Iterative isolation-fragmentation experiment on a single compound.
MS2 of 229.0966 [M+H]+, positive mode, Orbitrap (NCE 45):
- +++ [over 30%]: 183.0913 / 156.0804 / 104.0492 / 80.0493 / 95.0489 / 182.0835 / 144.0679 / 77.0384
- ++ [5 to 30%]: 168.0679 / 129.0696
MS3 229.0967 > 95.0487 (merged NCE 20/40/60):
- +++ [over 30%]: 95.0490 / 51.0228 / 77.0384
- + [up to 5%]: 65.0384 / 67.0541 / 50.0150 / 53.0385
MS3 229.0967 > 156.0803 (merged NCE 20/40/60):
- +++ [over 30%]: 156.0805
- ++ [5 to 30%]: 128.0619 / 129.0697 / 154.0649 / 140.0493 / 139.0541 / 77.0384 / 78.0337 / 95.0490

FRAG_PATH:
C13H13N2O2+ -(C2H3NO2)-> C11H10N+
FORMULA	C13H12N2O2
SMILES	O=C(O)C1CC1c1cnn(-c2ccccc2)c1
